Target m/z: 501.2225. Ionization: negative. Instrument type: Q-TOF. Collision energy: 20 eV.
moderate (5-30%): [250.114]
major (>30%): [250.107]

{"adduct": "[2M-H]-", "formula": "C13H17NO4", "groups": "carboxylic acid; amide; furan", "smiles": "CC(C)c1ccoc1C(=O)NC1CC(C(=O)O)C1"}
